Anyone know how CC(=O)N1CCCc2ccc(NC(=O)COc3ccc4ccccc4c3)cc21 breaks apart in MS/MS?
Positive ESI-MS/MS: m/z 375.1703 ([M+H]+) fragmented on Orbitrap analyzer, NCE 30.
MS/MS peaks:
BIG PEAKS (> 30 %) | 203.118 [C12H15N2O+]
MID-SIZE PEAKS (5–30 %) | 149.107 [C9H13N2+] 157.065 [C11H9O+] 161.107 [C10H13N2+] 173.083 [C11H11NO+] 189.102 [C11H13N2O+] 190.110 [C11H14N2O+] 191.118 [C11H15N2O+] 231.113 [C13H15N2O2+] 333.160 [C21H21N2O2+] 357.159 [C23H21N2O2+] 375.170 [C23H23N2O3+]
SMALL PEAKS (≤ 5 %) | 161.071 [C9H9N2O+] 185.060 [C12H9O2+] 232.121 [C13H16N2O2+] 315.149 [C21H19N2O+]
